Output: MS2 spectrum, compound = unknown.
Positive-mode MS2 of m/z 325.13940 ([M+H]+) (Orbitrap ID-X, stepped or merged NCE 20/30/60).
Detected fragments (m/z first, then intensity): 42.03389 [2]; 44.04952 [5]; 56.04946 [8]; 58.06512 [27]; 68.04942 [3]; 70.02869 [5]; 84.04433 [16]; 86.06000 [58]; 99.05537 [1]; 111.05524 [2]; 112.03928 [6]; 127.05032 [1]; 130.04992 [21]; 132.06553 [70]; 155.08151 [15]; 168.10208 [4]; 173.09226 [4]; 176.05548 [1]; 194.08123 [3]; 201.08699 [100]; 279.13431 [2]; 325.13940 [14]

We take [M+H]+, so the intact neutral weighs 325.13940 - 1.0073 = 324.1321 Da.
Filtering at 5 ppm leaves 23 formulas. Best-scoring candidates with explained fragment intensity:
C15H20N2O6 0.0 ppm, 100%
C13H22F2N2O3S +0.6 ppm, 99%
C9H21N6O5P +3.1 ppm, 99%
C12H21FN2O7 -3.6 ppm, 99%
Of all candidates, C15H20N2O6 explains the product ions best (0.0 ppm, RDBE 7).
How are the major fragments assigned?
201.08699 C8H13N2O4+, loss of C7H8O2
155.08151 C7H11N2O2+, loss of C8H10O4
132.06553 C5H10NO3+, loss of C10H11NO3
130.04992 C5H8NO3+, loss of C10H13NO3
112.03928 C5H6NO2+, loss of C10H15NO4
86.06000 C4H8NO+, loss of C11H13NO5
84.04433 C4H6NO+, loss of C11H15NO5
58.06512 C3H8N+, loss of C12H13NO6
56.04946 C3H6N+, loss of C12H15NO6
Fragment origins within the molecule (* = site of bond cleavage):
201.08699 *CCNC(=O)N1CCOC(C(=O)O)C1
155.08151 *CCNC(=O)N1CCOC(*)C1
132.06553 *N1CCOC(C(=O)O)C1
130.04992 *N1CCOC(C(=O)O)C1
In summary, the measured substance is COc1ccc(OCCNC(=O)N2CCOC(C(=O)O)C2)cc1, of composition C15H20N2O6.
